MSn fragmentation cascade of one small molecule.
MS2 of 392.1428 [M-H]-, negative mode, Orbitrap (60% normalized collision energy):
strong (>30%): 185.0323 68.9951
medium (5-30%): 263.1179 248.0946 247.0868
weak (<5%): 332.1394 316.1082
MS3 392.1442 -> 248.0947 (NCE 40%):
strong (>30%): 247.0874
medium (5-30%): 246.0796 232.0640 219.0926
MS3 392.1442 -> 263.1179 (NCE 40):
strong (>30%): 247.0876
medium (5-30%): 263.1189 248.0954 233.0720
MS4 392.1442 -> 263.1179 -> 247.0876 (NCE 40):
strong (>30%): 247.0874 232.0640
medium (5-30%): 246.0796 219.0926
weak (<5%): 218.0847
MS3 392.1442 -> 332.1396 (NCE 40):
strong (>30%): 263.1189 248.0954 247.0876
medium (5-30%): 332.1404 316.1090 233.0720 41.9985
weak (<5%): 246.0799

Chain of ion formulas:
C22H22N3O2S- -(C6H10NOS)-> C16H12N2O-
C22H22N3O2S- -(C5H7NOS)-> C17H15N2O- -(CH4)-> C16H11N2O-
C22H22N3O2S- -(C2H4S)-> C20H18N3O2-
Molecular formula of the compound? C22H23N3O2S. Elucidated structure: COc1cccc(Nc2cc(C(=O)N3CCSCC3)nc3ccc(C)cc23)c1. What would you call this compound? N-(3-METHOXYPHENYL)-6-METHYL-2-(THIOMORPHOLINE-4-CARBONYL)QUINOLIN-4-AMINE.
